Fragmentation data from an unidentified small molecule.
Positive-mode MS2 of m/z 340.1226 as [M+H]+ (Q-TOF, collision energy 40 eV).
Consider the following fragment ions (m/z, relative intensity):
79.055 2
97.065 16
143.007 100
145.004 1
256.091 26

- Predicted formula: C16H19ClFN3O2
- Top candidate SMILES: Cc1noc(C(NCc2cccc(Cl)c2F)C2CCOCC2)n1
